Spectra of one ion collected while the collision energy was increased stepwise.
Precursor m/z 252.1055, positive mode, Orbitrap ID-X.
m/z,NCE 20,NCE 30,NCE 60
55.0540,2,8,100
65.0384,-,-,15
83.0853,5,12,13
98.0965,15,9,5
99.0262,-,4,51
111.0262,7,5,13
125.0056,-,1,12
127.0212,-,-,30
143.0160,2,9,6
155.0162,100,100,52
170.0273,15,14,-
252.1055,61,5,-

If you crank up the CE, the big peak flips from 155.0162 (C7H7O2S+) to 55.0540 (C4H7+).
ADDUCT: [M+H]+
FRAGMENTS: 170.0273 C7H8NO2S+; 155.0162 C7H7O2S+; 127.0212 C6H7OS+; 125.0056 C6H5OS+; 111.0262 C6H7S+; 99.0262 C5H7S+; 98.0965 C6H12N+; 83.0853 C6H11+
FORMULA: C13H17NO2S
SMILES: O=C(O)c1cc2c(s1)CN(C1CCCCC1)C2
